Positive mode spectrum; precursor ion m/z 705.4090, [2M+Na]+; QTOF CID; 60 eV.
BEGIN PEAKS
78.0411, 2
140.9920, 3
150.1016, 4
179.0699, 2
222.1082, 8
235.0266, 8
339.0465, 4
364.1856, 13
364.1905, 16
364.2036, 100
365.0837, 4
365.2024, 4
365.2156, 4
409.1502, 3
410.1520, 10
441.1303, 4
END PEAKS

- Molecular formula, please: C20H27N3O2
- What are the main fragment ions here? 150.1016 C8H12N3+
- Best-matching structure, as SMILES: COc1ccc(CC(C)N(C)C(=O)c2ccnn2C2CCCC2)cc1
